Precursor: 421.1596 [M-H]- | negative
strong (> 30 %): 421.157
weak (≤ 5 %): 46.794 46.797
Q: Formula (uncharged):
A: C24H26N2O3S
Q: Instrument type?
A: Orbitrap ID-X
Q: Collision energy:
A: NCE 20%
